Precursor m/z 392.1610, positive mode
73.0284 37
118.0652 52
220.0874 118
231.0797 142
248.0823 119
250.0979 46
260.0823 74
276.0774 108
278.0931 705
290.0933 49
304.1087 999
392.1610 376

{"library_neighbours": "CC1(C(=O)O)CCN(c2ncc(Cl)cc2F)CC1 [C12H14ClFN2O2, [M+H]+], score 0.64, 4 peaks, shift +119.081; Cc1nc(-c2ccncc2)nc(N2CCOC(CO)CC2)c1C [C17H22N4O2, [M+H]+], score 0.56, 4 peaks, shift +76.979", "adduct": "[M+H]+", "candidate_formulas": "C22H21N3O4 (+1.3 ppm), C12H27FN3O8P (+4.5 ppm), C12H19F6N7O (-4.6 ppm); 52 CHNOPSFCl formulas within 5 ppm", "formula": "C22H21N3O4", "rdbe": "14", "class": "Diazanaphthalenes / Benzodiazines", "name": "Icotinib", "smiles": "C#Cc1cccc(Nc2ncnc3cc4c(cc23)OCCOCCOCCO4)c1", "instrument": "Orbitrap ID-X", "collision_energy": "stepped or merged NCE 20/45/60"}
